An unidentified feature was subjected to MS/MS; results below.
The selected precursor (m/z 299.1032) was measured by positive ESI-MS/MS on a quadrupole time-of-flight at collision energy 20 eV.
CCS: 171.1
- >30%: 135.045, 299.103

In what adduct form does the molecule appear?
[M+H]+
Molecular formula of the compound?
C16H14N2O4
What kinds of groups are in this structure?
amide; lactam; methoxy; benzene ring
SMILES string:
COc1ccccc1C(=O)Nc1ccc2c(c1)OCC(=O)N2
